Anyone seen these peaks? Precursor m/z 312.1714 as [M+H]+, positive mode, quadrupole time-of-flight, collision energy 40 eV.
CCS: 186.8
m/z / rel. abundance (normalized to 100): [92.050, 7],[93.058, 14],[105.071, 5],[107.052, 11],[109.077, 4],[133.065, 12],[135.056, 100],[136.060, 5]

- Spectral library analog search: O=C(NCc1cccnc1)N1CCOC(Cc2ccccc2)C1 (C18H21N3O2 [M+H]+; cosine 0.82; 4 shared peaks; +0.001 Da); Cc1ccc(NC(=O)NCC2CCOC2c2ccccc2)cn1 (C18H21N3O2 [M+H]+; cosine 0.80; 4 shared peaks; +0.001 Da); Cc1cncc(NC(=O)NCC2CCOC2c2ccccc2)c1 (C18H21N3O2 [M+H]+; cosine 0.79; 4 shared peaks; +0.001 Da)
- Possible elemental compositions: C18H21N3O2 (+2.4 ppm), C13H22ClN7 (+5.1 ppm), C14H27ClFNO3 (-7.2 ppm); 24 CHNOPSFCl formulas within 10 ppm
- From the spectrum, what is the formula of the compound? C18H21N3O2
- Translate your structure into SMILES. CCOc1ccc(C2CC2NC(=O)NCc2cccnc2)cc1
